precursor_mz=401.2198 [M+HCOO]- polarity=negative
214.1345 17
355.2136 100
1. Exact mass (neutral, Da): 356.2212
2. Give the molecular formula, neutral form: C20H28N4O2
3. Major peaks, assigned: 355.2136 C20H27N4O2-; 214.1345 C13H16N3-
4. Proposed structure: CCNC(=O)CCCC(=O)N1CCCC(c2nc3ccc(C)cc3[nH]2)C1
5. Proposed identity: N-ethyl-5-[3-(5-methyl-1H-1,3-benzodiazol-2-yl)piperidin-1-yl]-5-oxopentanamide
6. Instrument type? Orbitrap ID-X
7. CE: NCE 20%
